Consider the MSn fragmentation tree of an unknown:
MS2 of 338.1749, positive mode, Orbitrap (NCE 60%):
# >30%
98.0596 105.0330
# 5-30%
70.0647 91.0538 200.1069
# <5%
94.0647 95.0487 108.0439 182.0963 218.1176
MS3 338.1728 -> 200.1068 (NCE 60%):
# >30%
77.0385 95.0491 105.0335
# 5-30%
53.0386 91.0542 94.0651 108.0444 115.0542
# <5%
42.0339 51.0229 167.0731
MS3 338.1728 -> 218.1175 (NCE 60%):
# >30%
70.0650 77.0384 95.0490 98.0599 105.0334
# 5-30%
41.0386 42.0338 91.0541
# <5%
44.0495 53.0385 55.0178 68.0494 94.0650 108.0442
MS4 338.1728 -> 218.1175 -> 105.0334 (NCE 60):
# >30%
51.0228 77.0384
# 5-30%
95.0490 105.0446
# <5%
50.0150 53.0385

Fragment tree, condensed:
C21H24NO3+ -(C8H10O2)-> C13H14NO+
C21H24NO3+ -(C8H8O)-> C13H16NO2+ -(C6H11NO)-> C7H5O+
What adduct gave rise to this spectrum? [M+H]+. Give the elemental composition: C21H23NO3. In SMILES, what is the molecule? CN1C(CC(=O)c2ccccc2)CC(O)C1CC(=O)c1ccccc1.
